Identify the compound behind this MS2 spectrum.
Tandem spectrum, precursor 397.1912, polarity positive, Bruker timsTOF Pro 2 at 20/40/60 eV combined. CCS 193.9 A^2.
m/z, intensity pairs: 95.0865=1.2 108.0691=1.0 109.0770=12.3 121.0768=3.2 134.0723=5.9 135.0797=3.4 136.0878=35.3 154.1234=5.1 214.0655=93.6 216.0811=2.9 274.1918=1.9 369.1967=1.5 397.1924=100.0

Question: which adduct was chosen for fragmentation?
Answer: [M+H]+
Question: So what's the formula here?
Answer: C18H28N4O4S
Question: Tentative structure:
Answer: n1cc2c(n1C)CCN(S(C)(=O)=O)C2C(=O)N1CCOCC2(CCCC2)C1
